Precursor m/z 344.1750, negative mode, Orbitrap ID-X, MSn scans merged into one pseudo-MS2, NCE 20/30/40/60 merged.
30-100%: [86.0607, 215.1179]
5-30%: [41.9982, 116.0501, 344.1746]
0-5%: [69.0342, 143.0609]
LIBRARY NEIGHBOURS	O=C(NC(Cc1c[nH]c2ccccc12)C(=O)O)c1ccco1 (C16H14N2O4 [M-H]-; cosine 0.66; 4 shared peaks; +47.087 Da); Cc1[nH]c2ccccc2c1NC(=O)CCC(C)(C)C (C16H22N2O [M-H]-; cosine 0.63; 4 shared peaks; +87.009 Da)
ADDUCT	[M-H]-
FORMULA	C22H23N3O
PRECURSOR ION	C22H22N3O-
FRAGMENTS	215.1179 C13H15N2O-; 86.0607 C4H8NO-; 41.9982 CNO-
NAME	N,N-bis(1H-indol-4-ylmethyl)butanamide
SMILES	CCCC(=O)N(Cc1cccc2[nH]ccc12)Cc1cccc2[nH]ccc12
